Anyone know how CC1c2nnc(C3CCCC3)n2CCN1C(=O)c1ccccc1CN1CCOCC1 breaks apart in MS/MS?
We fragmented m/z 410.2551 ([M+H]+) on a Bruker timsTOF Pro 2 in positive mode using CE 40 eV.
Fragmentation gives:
91.055 / 5 C7H7+; 114.091 / 2; 119.050 / 17 C8H7O+; 160.077 / 14 C10H10NO+; 186.093 / 6 C12H12NO+; 204.103 / 100 C12H14NO2+; 227.117 / 4 C14H15N2O+; 305.177 / 6 C19H21N4+; 323.186 / 8 C19H23N4O+; 323.194 / 2
Collision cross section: 283.0
